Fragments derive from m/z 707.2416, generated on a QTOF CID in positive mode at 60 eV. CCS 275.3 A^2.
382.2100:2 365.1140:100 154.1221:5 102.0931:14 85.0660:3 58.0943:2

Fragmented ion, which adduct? [2M+Na]+. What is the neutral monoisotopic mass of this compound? 342.1249. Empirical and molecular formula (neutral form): C15H22N2O5S. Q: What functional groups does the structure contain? ester; methoxy; aniline nitrogen; sulfonamide; benzene ring; morpholine. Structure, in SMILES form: C1C(C)OC(C)CN1S(=O)(=O)c1ccc(NCC(=O)OC)cc1.
